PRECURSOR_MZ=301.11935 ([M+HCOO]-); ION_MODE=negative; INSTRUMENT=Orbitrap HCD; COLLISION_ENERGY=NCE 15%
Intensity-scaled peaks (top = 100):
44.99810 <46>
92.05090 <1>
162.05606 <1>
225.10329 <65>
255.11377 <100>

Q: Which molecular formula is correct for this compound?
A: C15H16N2O2
Q: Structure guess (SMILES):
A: C(=O)(Cc1cccnc1)NC(CO)c1ccccc1
